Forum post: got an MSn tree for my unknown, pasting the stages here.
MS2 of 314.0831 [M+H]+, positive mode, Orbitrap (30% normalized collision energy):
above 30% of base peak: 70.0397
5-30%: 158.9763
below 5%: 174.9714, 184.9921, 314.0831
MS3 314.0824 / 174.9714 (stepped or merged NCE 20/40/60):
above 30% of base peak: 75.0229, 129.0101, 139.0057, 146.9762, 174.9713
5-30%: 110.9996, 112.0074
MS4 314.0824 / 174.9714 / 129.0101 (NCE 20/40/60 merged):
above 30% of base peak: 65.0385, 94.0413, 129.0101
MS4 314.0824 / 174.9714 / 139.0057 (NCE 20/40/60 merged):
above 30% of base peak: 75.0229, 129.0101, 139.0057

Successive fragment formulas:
C14H18Cl2N3O+, minus C7H13N3 gives C7H5Cl2O+
formula: C14H17Cl2N3O
class: Benzene and substituted derivatives / Halobenzenes
smiles: c1(Cl)ccc(C(O)(CCCC)Cn2cncn2)c(Cl)c1
name: Hexaconazole
